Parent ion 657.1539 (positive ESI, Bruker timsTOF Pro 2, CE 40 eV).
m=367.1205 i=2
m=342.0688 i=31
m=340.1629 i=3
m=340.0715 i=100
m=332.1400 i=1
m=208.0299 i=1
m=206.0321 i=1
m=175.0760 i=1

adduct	[2M+Na]+
neutral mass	317.0819
formula	C17H16ClNO3
smiles	O=C(Cc1ccccc1O)NCc1cc(Cl)cc2c1OCC2
